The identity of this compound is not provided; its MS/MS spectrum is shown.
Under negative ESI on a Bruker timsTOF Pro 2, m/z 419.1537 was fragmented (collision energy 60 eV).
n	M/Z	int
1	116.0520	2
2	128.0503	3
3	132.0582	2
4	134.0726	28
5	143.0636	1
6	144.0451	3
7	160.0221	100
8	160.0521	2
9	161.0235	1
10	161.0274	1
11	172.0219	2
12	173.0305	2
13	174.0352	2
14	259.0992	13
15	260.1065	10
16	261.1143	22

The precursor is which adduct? [M-H]-. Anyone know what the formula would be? C23H24N4O2S. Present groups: amide; nitrile; thioether; benzene ring; pyridine. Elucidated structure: Cc1c(C#N)c(NC(=O)CSc2ccc3ccccc3n2)n(CC2CCCO2)c1C.
